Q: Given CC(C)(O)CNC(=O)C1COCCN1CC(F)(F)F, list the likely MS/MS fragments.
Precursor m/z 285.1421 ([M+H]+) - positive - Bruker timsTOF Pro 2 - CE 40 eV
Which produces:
<pre>
168.064; 100%
140.069; 18%
112.037; 12%
138.053; 11%
150.054; 3%
92.031; 3%
100.077; 2%
110.022; 2%
</pre>
